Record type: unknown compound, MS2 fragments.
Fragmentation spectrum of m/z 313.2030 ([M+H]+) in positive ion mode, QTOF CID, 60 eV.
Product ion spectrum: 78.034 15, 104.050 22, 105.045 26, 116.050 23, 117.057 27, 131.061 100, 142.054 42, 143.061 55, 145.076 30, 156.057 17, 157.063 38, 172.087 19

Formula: C18H24N4O
Name: 9-{[1-methyl-3-(pyridin-3-yl)-1H-pyrazol-4-yl]methyl}-6-oxa-9-azaspiro[3.6]decane
Smiles: Cn1cc(CN2CCOCC3(CCC3)C2)c(-c2cccnc2)n1
